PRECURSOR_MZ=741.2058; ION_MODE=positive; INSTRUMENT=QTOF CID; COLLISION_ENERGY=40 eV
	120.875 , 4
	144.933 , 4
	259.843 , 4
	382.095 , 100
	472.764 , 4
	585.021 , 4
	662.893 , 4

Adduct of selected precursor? [2M+Na]+
From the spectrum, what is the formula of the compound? C15H22ClN3O3S
